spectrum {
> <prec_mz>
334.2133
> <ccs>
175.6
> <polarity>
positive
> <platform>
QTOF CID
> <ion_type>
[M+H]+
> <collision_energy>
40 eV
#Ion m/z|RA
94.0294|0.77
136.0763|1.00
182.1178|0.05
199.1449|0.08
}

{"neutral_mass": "333.2052", "formula": "C18H27N3O3", "smiles": "CC(C)n1cccc1C(=O)N1CCC(C2OCCC2C(N)=O)CC1"}
